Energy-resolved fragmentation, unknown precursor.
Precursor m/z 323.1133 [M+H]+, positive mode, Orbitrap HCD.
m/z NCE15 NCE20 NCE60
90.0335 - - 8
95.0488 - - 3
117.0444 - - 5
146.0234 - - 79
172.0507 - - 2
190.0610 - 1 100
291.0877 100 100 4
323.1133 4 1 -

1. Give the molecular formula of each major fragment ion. 291.0877 C16H11N4O2+; 146.0234 C8H4NO2+
2. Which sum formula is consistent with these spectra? C17H14N4O3
3. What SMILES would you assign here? COC(=O)c1ccccc1NC(=O)c1ncn(-c2ccccc2)n1
